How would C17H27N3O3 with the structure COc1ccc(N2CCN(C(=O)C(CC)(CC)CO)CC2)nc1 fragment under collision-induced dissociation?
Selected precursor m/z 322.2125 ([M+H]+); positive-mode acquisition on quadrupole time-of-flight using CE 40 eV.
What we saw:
strong (>30%): 151.087 [C8H11N2O+]
medium (5-30%): 136.064 [C7H8N2O+] 194.129 [C10H16N3O+]
weak (<5%): 83.086 [C6H11+] 101.097 [C6H13O+] 125.072 [C6H9N2O+] 177.103 [C10H13N2O+]
Ion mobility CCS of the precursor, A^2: 173.3
